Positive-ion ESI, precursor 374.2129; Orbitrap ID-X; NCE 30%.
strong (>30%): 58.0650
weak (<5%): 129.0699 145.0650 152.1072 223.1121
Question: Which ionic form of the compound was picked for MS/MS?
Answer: [M+H]+
Question: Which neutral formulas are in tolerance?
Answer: C17H31F4NOS (-1.7 ppm), C25H27NO2 (+3.9 ppm), C17H28F5NO2 (+4.3 ppm); 23 CHNOPSFCl formulas within 5 ppm
Question: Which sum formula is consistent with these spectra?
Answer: C25H27NO2
Question: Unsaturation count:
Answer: 13
Question: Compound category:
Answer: Phenylpropanoids and polyketides > Stilbenes
Question: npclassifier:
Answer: Shikimates and Phenylpropanoids > Flavonoids
Question: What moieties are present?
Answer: phenol, secondary amine, benzene ring
Question: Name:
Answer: Endoxifen
Question: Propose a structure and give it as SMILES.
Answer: CCC(=C(c1ccc(O)cc1)c1ccc(OCCNC)cc1)c1ccccc1
Question: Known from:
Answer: Homo sapiens
